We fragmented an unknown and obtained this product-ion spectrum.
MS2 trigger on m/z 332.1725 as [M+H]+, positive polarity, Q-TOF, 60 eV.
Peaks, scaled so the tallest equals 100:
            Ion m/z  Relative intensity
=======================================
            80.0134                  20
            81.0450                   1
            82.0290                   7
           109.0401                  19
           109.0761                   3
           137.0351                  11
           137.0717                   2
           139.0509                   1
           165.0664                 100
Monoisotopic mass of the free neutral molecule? 331.1644. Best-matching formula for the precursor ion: C16H22N5O3+. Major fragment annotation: 165.0664 C8H9N2O2+, 137.0351 C6H5N2O2+, 109.0401 C5H5N2O+, 82.0290 C4H4NO+, 80.0134 C4H2NO+. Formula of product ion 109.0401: C5H5N2O+. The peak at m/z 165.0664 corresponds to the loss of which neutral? C8H13N3O. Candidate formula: C16H21N5O3. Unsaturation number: 9. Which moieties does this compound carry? amide; pyrazole. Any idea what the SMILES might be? Cc1c(C(=O)NC2CCCC2Oc2cn[nH]c2)nn2c1OCCC2.
